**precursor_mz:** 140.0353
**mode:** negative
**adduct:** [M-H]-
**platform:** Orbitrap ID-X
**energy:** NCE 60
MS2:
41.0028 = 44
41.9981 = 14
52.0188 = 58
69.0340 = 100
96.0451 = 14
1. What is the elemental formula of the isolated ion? C6H6NO3-
2. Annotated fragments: 96.0451 C5H6NO-; 52.0188 C3H2N-
3. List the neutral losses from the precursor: CO2 (carbon dioxide) to 96.0451
4. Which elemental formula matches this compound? C6H7NO3
5. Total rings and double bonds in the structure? 4
6. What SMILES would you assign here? CCc1ncoc1C(=O)O
7. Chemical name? 4-ETHYL-1,3-OXAZOLE-5-CARBOXYLIC ACID
